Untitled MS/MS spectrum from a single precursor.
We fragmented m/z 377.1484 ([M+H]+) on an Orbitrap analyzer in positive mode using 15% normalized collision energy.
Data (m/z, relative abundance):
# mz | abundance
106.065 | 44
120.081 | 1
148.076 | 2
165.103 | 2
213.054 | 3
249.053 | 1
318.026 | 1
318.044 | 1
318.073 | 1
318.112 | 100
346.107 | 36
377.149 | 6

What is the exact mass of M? 376.1399
What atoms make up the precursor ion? C20H20F3N2O2+
Which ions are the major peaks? 346.107 C19H15F3NO2+; 318.112 C18H15F3NO+; 213.054 C11H8F3O+; 106.065 C7H8N+
State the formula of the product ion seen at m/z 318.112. C18H15F3NO+
Losses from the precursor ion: CH5N (methylamine) to 346.107
Which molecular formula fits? C20H19F3N2O2
Unsaturation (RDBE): 11
Functional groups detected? amide, benzene ring, trifluoromethyl
Assigned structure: CNC(=O)C(NC(=O)C1CC1c1ccc(C(F)(F)F)cc1)c1ccccc1
